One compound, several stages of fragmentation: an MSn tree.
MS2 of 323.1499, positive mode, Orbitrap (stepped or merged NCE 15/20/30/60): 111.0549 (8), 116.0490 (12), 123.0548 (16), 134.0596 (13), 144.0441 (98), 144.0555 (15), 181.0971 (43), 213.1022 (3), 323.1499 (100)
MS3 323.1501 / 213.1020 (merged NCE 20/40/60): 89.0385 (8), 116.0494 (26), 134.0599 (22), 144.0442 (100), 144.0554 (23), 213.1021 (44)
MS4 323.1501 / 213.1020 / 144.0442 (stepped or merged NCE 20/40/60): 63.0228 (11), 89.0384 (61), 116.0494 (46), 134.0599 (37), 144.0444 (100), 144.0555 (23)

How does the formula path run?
C18H19N4O2+, minus C5H6N2O gives C13H13N2O+, minus C4H7N gives C9H6NO+
What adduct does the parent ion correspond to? [M+H]+
Elemental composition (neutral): C18H18N4O2
What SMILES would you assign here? n1(CC2CN(C(=O)c3ccc4cc[nH]c4c3)C2)nc(C)ccc1=O
